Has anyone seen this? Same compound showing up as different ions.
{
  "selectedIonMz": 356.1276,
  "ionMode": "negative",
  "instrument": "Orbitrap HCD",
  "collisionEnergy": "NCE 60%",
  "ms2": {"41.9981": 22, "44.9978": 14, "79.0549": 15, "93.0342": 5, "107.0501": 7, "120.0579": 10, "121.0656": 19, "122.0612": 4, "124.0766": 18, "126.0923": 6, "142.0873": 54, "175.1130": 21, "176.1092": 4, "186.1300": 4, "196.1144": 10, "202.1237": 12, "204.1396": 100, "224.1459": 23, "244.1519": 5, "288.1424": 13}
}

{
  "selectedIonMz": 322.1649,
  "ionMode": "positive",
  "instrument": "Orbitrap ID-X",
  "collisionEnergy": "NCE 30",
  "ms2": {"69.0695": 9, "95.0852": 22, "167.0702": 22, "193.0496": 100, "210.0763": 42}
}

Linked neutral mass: 321.1582 from 356.1276 as [M+Cl]-; 321.1576 from 322.1649 as [M+H]+
Q: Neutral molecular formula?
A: C17H23NO5
Q: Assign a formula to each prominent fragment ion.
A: from the [M+H]+ precursor, 210.0763 C10H12NO4+; 193.0496 C10H9O4+; 167.0702 C9H11O3+; 95.0852 C7H11+; 69.0695 C5H9+
Q: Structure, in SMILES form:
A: COc1cc(C(=O)NC2CCOC(C)(C)C2)cc2c1OCCO2
